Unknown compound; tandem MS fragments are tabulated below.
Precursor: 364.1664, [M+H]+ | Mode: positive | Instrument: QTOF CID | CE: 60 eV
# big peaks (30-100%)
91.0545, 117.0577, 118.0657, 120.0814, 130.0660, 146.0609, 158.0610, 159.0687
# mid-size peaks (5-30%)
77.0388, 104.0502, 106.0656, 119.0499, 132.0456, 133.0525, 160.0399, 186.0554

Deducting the [M+H]+ adduct from the precursor gives 364.1664 - 1.0073 = 363.1591 Da.
Within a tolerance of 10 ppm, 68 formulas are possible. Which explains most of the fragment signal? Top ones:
C14H21N9OS +0.4 ppm, 100%
C18H22FN3O4 -0.9 ppm, 100%
C19H26NO4P -2.3 ppm, 100%
C21H21N3O3 +2.3 ppm, 100%
C20H26ClNO3 -2.7 ppm, 100%
Fragment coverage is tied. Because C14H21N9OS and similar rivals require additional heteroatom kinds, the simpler C21H21N3O3 is chosen (+2.3 ppm; RDBE 13).
Proposed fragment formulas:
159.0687 C10H9NO+, loss of C11H13N2O2
158.0610 C10H8NO+, loss of C11H14N2O2
146.0609 C9H8NO+, loss of C12H14N2O2
130.0660 C9H8N+, loss of C12H14N2O3
120.0814 C8H10N+, loss of C13H12N2O3
118.0657 C8H8N+, loss of C13H14N2O3
91.0545 C7H7+, loss of C14H15N3O3
Output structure CCNC(=O)c1ccc(C)c(NC(=O)Cn2ccc(=O)c3ccccc32)c1, formula C21H21N3O3.
